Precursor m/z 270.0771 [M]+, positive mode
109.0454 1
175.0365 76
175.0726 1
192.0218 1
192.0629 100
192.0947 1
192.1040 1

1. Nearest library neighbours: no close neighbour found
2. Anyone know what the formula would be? C12H15ClN2O3
3. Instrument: Orbitrap ID-X
4. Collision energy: 15% (normalized)
